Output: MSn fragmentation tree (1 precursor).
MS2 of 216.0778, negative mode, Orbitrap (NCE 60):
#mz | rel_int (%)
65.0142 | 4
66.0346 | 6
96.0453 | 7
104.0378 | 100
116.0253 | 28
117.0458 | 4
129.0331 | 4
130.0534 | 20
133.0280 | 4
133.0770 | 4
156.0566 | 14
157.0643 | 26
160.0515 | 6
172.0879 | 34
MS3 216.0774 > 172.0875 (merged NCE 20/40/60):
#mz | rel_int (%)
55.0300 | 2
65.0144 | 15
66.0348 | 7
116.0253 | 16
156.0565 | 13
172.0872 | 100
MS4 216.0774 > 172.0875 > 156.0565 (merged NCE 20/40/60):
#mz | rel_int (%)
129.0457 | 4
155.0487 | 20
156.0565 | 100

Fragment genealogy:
C11H10N3O2- -(CO2)-> C10H10N3- -(CH4)-> C9H6N3-
What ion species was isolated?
[M-H]-
Formula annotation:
C11H11N3O2
Structural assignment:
C1CC1c1cc(C(=O)O)c2cnn(C)c2n1
